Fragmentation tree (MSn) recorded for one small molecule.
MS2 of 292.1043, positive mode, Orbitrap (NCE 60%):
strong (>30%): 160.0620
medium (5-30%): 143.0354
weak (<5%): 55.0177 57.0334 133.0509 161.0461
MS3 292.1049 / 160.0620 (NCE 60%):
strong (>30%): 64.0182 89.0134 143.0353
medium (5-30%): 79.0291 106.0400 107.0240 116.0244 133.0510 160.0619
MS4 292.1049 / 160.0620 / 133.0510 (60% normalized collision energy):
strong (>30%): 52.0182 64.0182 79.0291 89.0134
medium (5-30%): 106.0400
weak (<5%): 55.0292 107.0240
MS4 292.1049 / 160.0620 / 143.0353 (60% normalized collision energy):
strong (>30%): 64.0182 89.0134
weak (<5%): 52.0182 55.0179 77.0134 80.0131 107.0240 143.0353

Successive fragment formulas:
C12H14N5O4+, minus C5H8O4 gives C7H6N5+, minus CHN gives C6H5N4+
C12H14N5O4+, minus C5H8O4 gives C7H6N5+, minus H3N gives C7H3N4+
Question: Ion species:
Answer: [M+H]+
Question: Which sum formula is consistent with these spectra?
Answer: C12H13N5O4
Question: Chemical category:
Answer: Nucleosides, nucleotides, and analogues > Pyrrolopyrimidine nucleosides and nucleotides
Question: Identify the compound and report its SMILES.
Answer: N#Cc1cn(C2OC(CO)C(O)C2O)c2ncnc(N)c12
Question: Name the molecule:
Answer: Toyocamycin
Question: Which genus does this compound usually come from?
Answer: Streptomyces
